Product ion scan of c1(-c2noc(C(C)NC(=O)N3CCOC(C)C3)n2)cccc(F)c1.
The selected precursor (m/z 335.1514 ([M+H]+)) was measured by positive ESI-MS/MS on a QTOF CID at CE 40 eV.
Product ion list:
30-100%: 70.029 [C3H4NO+] / 102.092 [C5H12NO+] / 128.071 [C6H10NO2+] / 146.035. 5-30%: 84.081 [C5H10N+] / 118.040 / 137.051 [C7H6FN2+] / 163.030 [C8H4FN2O+].
Collision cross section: 181.2
